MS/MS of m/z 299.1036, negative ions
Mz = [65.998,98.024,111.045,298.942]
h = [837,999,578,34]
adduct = [M-H]-
candidate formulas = C14H18F2N2OS (+0.3 ppm), C16H16N2O4 (-0.4 ppm), C12H20F3O3P (+2.2 ppm), C9H16N8O2S (-2.7 ppm), C9H13F5N6 (-4.4 ppm); 21 CHNOPSFCl formulas within 5 ppm
formula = C16H16N2O4
fragments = 111.045 C6H7O2-, 98.024 C4H4NO2-, 65.998 C3NO-
rdbe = 10
smiles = COC(=O)C1=C(N)OC2=C(C(=O)CCC2)C1c1cccnc1
instrument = Orbitrap ID-X
collision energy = merged NCE 15/20/60
